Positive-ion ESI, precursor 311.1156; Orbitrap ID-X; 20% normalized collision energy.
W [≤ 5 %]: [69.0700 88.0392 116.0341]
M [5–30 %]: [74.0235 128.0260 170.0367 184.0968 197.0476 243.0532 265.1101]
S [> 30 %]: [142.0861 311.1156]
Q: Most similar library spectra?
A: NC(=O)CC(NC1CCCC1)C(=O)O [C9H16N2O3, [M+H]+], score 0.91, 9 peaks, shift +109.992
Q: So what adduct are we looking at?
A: [M+H]+
Q: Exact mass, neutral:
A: 310.1084
Q: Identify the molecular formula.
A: C15H19ClN2O3
Q: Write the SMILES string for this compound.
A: O=C(CC(NC1CCCC1)C(=O)O)Nc1cccc(Cl)c1
Q: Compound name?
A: 4-(3-chloroanilino)-2-(cyclopentylamino)-4-oxobutanoic acid
